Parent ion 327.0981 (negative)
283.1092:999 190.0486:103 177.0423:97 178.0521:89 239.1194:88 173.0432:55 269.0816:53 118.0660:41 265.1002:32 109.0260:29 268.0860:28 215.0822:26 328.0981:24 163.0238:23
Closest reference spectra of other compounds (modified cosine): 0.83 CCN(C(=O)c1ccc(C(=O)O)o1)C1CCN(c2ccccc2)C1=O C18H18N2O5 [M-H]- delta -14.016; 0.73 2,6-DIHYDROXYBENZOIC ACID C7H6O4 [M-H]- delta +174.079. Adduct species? [M-H]-. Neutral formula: C17H16N2O5. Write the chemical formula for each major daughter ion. 283.1092 C16H15N2O3-; 265.1002 C16H13N2O2-; 239.1194 C15H15N2O-; 178.0521 C9H8NO3-; 177.0423 C9H7NO3-; 118.0660 C8H8N-. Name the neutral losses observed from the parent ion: CO2 (carbon dioxide) to 283.1092. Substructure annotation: carboxylic acid; amide; lactam; benzene ring; furan. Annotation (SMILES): CN(C(=O)c1ccc(C(=O)O)o1)C1CCN(c2ccccc2)C1=O. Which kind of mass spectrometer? Bruker timsTOF Pro 2. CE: 20 eV. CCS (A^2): 248.6.
